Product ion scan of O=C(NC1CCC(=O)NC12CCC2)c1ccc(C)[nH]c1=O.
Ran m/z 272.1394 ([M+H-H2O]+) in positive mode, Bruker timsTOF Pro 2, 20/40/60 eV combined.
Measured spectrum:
- STRONG (> 30 %): 272.1393 [C15H18N3O2+] 138.0916 [C8H12NO+] 82.0655 [C5H8N+]
- MEDIUM (5–30 %): 135.0555 [C7H7N2O+] 110.0966 [C7H12N+] 110.0605 [C6H8NO+] 95.0859 [C7H11+] 94.0659 [C6H8N+] 84.0812 [C5H10N+] 77.0386 [C6H5+]
- WEAK (≤ 5 %): 244.1084 [C13H14N3O2+] 117.0441 [C7H5N2+] 96.0812 [C6H10N+] 93.0693 [C7H9+] 91.0541 [C7H7+] 80.0503 [C5H6N+] 79.0544 [C6H7+] 67.0549 [C5H7+] 67.0421 [C4H5N+]
